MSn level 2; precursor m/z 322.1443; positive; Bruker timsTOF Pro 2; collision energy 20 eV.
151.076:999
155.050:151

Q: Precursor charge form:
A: [M+H]+
Q: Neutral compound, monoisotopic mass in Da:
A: 321.1365
Q: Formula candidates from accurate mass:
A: C20H19NO3 (+1.7 ppm), C9H22ClF2N5O3 (-2.8 ppm), C14H24ClNO5 (+8.5 ppm); 38 CHNOPSFCl formulas within 10 ppm
Q: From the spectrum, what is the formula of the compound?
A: C20H19NO3
Q: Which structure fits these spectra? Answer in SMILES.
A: COc1ccc(CNC(=O)c2ccc3ccccc3c2)cc1OC
